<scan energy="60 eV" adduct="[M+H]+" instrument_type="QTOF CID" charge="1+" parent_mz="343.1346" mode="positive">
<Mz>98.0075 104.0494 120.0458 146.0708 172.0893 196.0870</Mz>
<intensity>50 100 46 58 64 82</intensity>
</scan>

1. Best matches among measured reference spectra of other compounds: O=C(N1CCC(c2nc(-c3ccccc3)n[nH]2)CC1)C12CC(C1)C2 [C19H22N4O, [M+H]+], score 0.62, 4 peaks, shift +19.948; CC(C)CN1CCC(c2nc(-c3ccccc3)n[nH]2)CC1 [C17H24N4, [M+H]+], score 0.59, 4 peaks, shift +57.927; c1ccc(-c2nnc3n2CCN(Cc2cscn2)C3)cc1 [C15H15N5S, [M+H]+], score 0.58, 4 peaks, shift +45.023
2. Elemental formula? C16H18N6OS
3. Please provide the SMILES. CCc1nsc(N2CC(O)CC2c2n[nH]c(-c3ccccc3)n2)n1
